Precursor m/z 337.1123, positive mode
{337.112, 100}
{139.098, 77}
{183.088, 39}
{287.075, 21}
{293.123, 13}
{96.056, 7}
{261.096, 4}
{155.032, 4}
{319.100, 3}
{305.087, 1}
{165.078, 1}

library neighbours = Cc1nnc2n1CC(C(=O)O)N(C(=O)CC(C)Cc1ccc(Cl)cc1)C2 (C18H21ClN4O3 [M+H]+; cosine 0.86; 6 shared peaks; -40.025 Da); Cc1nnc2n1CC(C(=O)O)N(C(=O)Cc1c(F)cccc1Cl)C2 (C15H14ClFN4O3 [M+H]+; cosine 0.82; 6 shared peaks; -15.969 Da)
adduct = [M+H]+
formula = C12H15F3N4O4
groups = carboxylic acid, amide, methoxy, trifluoromethyl
smiles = COC(CC(=O)N1Cc2nnc(C)n2CC1C(=O)O)C(F)(F)F
instrument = Bruker timsTOF Pro 2
collision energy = 20 eV
ccs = 169.0
